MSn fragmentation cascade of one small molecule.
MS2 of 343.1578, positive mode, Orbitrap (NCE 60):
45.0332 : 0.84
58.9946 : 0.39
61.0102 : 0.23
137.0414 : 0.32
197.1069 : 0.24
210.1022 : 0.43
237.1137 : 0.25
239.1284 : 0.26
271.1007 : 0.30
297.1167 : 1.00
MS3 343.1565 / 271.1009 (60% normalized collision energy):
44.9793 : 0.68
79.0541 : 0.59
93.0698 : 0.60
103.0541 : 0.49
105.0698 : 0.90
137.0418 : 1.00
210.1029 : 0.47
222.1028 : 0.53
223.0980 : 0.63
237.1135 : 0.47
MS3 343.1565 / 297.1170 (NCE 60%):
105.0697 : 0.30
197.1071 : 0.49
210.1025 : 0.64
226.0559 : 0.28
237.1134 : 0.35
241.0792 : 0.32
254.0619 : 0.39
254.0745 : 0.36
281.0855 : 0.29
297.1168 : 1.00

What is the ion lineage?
C18H23N4OS+, minus C4H8O gives C14H15N4S+
C18H23N4OS+, minus C2H6O gives C16H17N4S+
1. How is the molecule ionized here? [M+H]+
2. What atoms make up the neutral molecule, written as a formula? C18H22N4OS
3. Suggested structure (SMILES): c1cc(C)c(C)cc1-n1ncc2c(C)nnc(SCCOCC)c21
